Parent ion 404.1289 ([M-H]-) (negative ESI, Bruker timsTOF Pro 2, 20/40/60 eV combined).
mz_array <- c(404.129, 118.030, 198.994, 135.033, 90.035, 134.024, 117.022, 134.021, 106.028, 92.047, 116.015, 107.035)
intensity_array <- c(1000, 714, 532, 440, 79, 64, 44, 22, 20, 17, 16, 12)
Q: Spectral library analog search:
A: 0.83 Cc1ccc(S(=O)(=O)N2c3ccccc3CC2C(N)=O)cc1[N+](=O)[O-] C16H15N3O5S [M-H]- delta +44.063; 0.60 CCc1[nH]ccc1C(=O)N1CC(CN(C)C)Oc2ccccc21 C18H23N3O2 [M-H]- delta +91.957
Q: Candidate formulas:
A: C19H23N3O5S (+0.8 ppm), C14H21ClFN7O4 (+8.4 ppm), C24H23NO3S (-9.1 ppm); 143 CHNOPSFCl formulas within 10 ppm
Q: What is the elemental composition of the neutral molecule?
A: C19H23N3O5S
Q: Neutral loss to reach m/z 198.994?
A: C12H17N2O
Q: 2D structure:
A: Cc1ccc(S(=O)(=O)N(CCN2CCOCC2)c2ccccc2)cc1[N+](=O)[O-]
